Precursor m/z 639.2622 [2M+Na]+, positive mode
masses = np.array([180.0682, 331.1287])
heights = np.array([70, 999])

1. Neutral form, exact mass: 308.1372
2. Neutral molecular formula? C15H20N2O5
3. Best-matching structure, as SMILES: Cc1ccoc1C(=O)N(C)CC(=O)N1CCCC(C(=O)O)C1
4. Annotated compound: 1-{2-[N-methyl-1-(3-methylfuran-2-yl)formamido]acetyl}piperidine-3-carboxylic acid
5. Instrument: Bruker timsTOF Pro 2
6. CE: 20/40/60 eV combined
7. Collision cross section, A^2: 232.8
